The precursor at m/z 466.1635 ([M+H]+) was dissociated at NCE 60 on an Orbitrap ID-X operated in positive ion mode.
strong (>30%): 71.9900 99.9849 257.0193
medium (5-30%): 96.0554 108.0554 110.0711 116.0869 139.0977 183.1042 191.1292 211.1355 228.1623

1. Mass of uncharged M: 465.1559
2. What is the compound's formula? C20H22F3N7OS
3. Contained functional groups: amide; primary amine; benzene ring; pyrazole; thiazole; aryl fluoride
4. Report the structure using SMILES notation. Cn1ncc(NC(=O)c2nc(-c3c(F)cccc3F)sc2N)c1N1CCC(N)C(F)CC1
